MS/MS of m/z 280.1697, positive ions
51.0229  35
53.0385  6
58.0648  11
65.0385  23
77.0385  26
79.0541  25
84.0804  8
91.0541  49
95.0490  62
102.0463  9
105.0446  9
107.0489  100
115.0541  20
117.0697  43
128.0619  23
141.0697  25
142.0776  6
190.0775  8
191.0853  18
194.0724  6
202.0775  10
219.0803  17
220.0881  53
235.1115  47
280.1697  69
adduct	[M+H]+
formula	C19H21NO
fragments	235.1115 C17H15O+; 220.0881 C16H12O+; 117.0697 C9H9+; 107.0489 C7H7O+; 95.0490 C6H7O+; 91.0541 C7H7+; 77.0385 C6H5+; 51.0229 C4H3+
neutral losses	C2H7N (dimethylamine or ethylamine) to 235.1115
smiles	c1cccc2c1C(=CCCN(C)C)c1ccccc1OC2
name	doxepin
instrument	Orbitrap ID-X, MSn scans merged into one pseudo-MS2
collision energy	merged NCE 20/30/40/60
